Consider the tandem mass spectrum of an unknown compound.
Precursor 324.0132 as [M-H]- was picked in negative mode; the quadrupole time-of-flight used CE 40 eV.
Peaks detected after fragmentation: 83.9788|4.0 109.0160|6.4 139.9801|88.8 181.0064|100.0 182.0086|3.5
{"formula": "C12H9ClFN5OS", "groups": "phenol; thioether; benzene ring; aryl fluoride; aryl chloride", "smiles": "Cc1nn2c(SCc3cc(Cl)ccc3F)nnc2nc1O"}
